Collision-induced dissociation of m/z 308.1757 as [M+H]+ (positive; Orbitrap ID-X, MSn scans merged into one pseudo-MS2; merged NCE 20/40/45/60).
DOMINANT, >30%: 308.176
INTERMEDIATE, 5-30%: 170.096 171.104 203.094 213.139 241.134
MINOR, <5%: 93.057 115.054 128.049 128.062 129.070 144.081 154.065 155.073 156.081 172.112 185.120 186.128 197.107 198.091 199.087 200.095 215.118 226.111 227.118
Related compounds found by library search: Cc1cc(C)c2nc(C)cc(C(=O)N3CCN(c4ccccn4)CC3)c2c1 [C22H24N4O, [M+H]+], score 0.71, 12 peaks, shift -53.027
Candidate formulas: C19H21N3O (-0.1 ppm), C11H22F5N3O (+0.4 ppm), C14H21F4N3 (+4.1 ppm), C12H18FN9 (+4.9 ppm); 8 CHNOPSFCl formulas within 5 ppm
Molecular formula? C19H21N3O
Anyone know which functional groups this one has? amide, benzene ring, pyridine
Proposed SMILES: c1(C(=O)NCCn2cccc2)cc(C(C)C)nc2ccccc12
